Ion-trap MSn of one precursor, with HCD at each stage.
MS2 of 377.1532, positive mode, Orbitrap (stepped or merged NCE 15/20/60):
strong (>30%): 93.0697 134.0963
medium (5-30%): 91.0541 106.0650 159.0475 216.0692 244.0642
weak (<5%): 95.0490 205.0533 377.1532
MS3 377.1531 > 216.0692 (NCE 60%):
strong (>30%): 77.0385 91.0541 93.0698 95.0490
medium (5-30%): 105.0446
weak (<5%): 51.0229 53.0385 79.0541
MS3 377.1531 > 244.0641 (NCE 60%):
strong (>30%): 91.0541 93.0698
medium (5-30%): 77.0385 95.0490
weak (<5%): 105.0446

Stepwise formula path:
C19H25N2O4S+ -(C10H11NO)-> C9H14NO3S+
C19H25N2O4S+ -(C9H11N)-> C10H14NO4S+
adduct	[M+H]+
formula	C19H24N2O4S
smiles	O=C(NCC(=O)N1CCCc2ccccc21)C1CC12CCS(=O)(=O)CC2
